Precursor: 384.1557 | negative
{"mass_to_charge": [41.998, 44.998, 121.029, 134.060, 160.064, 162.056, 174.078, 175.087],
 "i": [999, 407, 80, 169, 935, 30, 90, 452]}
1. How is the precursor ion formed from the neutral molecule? [M+HCOO]-
2. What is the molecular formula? C19H21N3O3
3. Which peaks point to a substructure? 41.998 = cyanate
4. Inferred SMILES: CN1C(=O)CCc2cc(NC(=O)NCC(O)c3ccccc3)ccc21
5. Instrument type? Orbitrap ID-X
6. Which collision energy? NCE 60
